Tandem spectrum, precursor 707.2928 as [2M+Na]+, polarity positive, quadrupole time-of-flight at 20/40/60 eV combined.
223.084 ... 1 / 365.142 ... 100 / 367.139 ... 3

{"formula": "C18H22N4OS", "name": "1,5-dimethyl-4-({methyl[2-(1,3-thiazol-2-yl)ethyl]amino}methyl)-2-phenyl-2,3-dihydro-1H-pyrazol-3-one", "smiles": "Cc1c(CN(C)CCc2nccs2)c(=O)n(-c2ccccc2)n1C"}
